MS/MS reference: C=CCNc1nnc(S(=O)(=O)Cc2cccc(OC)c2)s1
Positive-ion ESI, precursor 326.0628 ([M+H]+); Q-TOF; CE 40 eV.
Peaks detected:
big peaks, above 30% of base peak: 121.065. mid-size peaks, 5-30%: 77.039,91.055. small peaks, below 5%: 78.047,106.041.
